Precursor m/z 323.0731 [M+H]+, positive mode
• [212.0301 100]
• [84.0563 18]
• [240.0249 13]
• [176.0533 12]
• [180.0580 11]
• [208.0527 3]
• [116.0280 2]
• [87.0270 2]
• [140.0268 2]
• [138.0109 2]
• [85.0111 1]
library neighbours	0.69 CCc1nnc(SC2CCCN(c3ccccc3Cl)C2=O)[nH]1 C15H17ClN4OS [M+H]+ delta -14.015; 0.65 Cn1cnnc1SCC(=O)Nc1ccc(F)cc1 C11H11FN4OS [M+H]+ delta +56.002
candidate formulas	C14H15ClN4OS (+1.0 ppm), C9H10ClF3N8 (-3.4 ppm), C9H21ClFN2O3PS (-7.7 ppm), C9H17F2O8P (+9.0 ppm); 93 CHNOPSFCl formulas within 10 ppm
formula	C14H15ClN4OS
fragments	240.0249 C11H11ClNOS+; 212.0301 C10H11ClNS+; 180.0580 C10H11ClN+; 176.0533 C10H10NS+; 84.0563 C3H6N3+
groups	lactam, thioether, benzene ring, aryl chloride
smiles	Cn1cnnc1SC1CCCN(c2ccccc2Cl)C1=O
instrument	Bruker timsTOF Pro 2
collision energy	40 eV
ccs	169.2
